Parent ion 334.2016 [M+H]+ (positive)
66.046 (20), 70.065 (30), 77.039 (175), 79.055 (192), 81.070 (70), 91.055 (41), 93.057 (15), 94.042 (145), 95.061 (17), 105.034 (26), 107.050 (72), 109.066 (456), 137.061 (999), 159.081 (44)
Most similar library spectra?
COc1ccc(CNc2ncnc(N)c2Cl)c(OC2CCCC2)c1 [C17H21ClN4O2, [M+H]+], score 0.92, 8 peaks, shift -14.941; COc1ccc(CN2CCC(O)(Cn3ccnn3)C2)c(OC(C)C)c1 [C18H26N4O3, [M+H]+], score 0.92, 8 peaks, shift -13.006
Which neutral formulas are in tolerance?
C19H27NO4 (+0.9 ppm), C13H28N5O3P (+4.0 ppm), C20H28FNS (+5.0 ppm), C10H26F3N7S (+6.2 ppm); 21 CHNOPSFCl formulas within 10 ppm
Molecular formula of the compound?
C19H27NO4
Deduce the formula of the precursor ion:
C19H28NO4+
Annotated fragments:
159.081 C11H11O+, 137.061 C8H9O2+, 109.066 C7H9O+, 107.050 C7H7O+, 94.042 C6H6O+, 81.070 C6H9+, 79.055 C6H7+, 77.039 C6H5+
Output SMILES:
COc1ccc(CNC(=O)C2CC(C)(O)C2)c(OC2CCCC2)c1
What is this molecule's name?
N-{[2-(cyclopentyloxy)-4-methoxyphenyl]methyl}-3-hydroxy-3-methylcyclobutane-1-carboxamide
MS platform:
Bruker timsTOF Pro 2
Collision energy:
60 eV
CCS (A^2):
186.5
